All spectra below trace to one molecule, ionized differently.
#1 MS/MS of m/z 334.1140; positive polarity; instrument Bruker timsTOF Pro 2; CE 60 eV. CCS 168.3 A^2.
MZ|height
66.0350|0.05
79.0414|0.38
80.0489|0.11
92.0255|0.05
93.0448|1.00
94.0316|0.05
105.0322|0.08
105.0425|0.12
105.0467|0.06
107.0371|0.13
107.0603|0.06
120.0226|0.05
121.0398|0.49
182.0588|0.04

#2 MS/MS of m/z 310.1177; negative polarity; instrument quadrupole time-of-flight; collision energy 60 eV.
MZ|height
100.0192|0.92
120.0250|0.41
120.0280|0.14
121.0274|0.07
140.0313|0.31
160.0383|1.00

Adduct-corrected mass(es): 311.1248 from 334.1140 as [M+Na]+; 311.1250 from 310.1177 as [M-H]-.
formula: C15H16F3N3O
fragments: from the [M-H]- precursor, 160.0383 C7H5F3N-; 140.0313 C7H4F2N-; 120.0250 C7H3FN-
smiles: CN(C)C(=O)c1ccc(CNc2ccc(C(F)(F)F)cc2)[nH]1
